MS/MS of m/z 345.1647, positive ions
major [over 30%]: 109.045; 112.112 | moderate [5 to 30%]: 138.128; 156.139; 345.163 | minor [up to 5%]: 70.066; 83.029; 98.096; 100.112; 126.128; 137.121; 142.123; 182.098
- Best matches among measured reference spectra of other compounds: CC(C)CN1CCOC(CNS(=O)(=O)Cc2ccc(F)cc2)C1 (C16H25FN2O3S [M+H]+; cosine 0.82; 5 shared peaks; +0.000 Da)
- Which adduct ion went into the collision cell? [M+H]+
- Neutral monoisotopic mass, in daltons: 344.1570
- Formula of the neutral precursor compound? C16H25FN2O3S
- Predicted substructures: alcohol; tertiary amine; sulfonamide; benzene ring; piperidine; aryl fluoride
- Compound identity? 1-(2-fluorophenyl)-N-[2-hydroxy-3-(4-methylpiperidin-1-yl)propyl]methanesulfonamide
- Assigned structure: C(C(O)CNS(=O)(=O)Cc1ccccc1F)N1CCC(C)CC1
- Instrument: Bruker timsTOF Pro 2
- Energy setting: 40 eV
- Collision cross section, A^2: 175.6
